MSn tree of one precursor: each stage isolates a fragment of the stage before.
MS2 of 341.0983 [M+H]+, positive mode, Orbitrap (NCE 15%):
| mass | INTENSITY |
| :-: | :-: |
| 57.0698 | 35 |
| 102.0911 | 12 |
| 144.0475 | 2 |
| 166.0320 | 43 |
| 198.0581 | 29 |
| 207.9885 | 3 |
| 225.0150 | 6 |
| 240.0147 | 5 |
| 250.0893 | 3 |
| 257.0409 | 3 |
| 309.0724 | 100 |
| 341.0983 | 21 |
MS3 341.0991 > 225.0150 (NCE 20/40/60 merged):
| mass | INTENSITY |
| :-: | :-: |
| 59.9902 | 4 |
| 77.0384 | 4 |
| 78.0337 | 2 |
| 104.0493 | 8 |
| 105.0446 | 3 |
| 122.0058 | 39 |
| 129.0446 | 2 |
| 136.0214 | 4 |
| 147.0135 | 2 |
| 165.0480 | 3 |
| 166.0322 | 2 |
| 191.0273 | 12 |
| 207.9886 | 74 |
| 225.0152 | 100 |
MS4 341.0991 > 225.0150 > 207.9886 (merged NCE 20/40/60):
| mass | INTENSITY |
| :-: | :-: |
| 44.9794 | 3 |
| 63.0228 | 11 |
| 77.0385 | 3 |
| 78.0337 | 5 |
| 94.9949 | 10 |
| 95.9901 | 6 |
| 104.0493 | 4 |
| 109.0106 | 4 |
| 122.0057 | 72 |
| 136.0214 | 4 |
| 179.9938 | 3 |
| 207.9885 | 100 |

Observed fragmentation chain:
C15H21N2O3S2+ -(C6H12O2)-> C9H9N2OS2+ -(H3N)-> C9H6NOS2+
formula	C15H20N2O3S2
name	methyl 2-{[(2,2-dimethylpropanoyl)carbamothioyl]amino}-5,6-dihydro-4H-cyclopenta[b]thiophene-3-carboxylate
smiles	COC(=O)c1c(NC(=S)NC(=O)C(C)(C)C)sc2c1CCC2
